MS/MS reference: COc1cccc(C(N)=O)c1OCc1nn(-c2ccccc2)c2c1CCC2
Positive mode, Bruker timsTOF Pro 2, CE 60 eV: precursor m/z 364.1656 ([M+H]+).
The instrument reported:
intense (> 30 %): 197.1082 [C13H13N2+] 156.0818 117.0585 77.0393 [C6H5+] | moderate (5–30 %): 182.0849 [C12H10N2+] 170.0974 168.0790 155.0666 130.0664 104.0504 [C7H6N+]
CCS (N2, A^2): 185.7
